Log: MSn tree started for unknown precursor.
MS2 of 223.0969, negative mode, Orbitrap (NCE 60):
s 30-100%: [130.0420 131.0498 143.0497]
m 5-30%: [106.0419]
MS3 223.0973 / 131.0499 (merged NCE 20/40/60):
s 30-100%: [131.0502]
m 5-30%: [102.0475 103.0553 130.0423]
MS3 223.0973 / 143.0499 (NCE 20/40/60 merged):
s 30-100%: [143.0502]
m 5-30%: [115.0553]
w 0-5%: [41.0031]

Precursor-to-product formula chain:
C12H15O4-, minus C3H8O3 gives C9H7O-
C12H15O4-, minus C2H8O3 gives C10H7O-
So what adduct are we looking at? [M-H]-. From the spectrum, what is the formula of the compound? C12H16O4. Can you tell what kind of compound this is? Cinnamyl alcohols. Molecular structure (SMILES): c1ccc(C=CC(O)C(C)O)c(CO)c1O. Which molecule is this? Sordariol.
